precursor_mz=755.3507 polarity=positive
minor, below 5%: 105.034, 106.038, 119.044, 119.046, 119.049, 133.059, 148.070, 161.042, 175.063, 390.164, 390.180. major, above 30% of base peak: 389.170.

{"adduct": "[2M+Na]+", "neutral_mass": "366.1804", "formula": "C19H22N6O2", "precursor_ion": "C38H44N12NaO4+", "fragments": "389.170 C19H22N6NaO2+", "groups": "amide, benzene ring, morpholine, pyrazole", "name": "3-(3,5-dimethyl-1-phenyl-1H-pyrazol-4-yl)-4-(1-methyl-1H-1,2,4-triazole-3-carbonyl)morpholine", "smiles": "Cc1nn(-c2ccccc2)c(C)c1C1COCCN1C(=O)c1ncn(C)n1", "instrument": "Bruker timsTOF Pro 2", "collision_energy": "60 eV", "ccs": "267.9"}
